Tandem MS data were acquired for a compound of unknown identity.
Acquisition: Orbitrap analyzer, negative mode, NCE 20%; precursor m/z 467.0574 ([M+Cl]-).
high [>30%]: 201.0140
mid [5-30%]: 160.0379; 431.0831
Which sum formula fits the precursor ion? C17H16ClF4N4O3S-
For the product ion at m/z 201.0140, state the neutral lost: C10H10ClF3N2O
Neutral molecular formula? C17H16F4N4O3S
Write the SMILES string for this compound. CN1c2ccc(F)cc2N(CCNC(=O)Nc2ccccc2C(F)(F)F)S1(=O)=O
